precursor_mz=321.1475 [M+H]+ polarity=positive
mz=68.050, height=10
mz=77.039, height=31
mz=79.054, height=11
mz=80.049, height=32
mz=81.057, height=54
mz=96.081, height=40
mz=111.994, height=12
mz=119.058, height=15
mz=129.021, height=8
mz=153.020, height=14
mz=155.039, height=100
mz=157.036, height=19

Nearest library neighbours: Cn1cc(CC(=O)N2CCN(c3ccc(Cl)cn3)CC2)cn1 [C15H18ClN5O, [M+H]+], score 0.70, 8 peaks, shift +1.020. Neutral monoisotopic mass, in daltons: 320.1404. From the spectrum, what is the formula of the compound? C16H21ClN4O. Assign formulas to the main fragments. 155.039 C7H8ClN2+, 96.081 C6H10N+, 81.057 C5H7N+. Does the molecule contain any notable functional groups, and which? amide, secondary amine, pyridine, piperazine, pyrrolidine, aryl chloride. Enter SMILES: O=C(C1CC2CNCC21)N1CCN(c2ncccc2Cl)CC1. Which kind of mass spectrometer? Bruker timsTOF Pro 2. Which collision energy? 60 eV. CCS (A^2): 183.7.
